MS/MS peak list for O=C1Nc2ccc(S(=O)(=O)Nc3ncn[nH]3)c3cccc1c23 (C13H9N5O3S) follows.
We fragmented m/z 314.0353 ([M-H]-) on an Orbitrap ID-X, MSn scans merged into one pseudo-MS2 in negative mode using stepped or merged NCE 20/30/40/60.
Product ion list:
183.032 100
314.035 33 [C13H8N5O3S-]
168.045 26 [C11H6NO-]
232.007 11 [C11H6NO3S-]
167.037 8
195.056 8
222.067 6
193.040 5
83.036 5 [C2H3N4-]
206.048 3
